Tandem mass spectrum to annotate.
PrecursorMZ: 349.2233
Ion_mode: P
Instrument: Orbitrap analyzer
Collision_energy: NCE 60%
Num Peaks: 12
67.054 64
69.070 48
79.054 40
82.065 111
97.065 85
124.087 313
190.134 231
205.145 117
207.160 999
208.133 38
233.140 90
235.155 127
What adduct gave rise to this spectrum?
[M+H]+
Molecular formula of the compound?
C18H28N4O3
Identify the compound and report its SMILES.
O=C(C(O)C1CCOCC1)N1CCC(c2nnc3n2CCCC3)CC1
